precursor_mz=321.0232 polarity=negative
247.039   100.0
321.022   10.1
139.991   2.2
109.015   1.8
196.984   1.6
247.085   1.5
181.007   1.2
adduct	[M-H]-
formula	C11H10N6O2S2
smiles	Cn1c(SCC(=O)Nc2ncn[nH]2)nc2ccsc2c1=O
instrument	Orbitrap ID-X
collision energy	NCE 15
